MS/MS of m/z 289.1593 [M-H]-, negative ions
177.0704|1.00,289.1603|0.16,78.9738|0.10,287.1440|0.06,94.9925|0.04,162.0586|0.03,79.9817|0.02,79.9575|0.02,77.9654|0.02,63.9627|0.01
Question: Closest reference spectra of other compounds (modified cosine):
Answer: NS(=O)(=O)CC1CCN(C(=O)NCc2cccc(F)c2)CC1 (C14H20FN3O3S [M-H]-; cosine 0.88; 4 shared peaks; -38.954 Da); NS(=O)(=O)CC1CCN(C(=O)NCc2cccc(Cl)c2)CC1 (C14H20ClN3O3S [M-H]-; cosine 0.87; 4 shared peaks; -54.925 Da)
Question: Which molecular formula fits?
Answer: C13H26N2O3S
Question: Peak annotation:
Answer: 177.0704 C6H13N2O2S-, 162.0586 C6H12NO2S-, 94.9925 H3N2O2S-, 78.9738 HNO2S-
Question: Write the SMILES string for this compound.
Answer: CC1(CO)CCCC1NS(=O)(=O)N1CCCCCC1
Question: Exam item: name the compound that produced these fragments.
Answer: N-[2-(hydroxymethyl)-2-methylcyclopentyl]azepane-1-sulfonamide
Question: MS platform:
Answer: Bruker timsTOF Pro 2
Question: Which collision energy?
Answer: 40 eV
Question: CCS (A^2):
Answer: 167.4
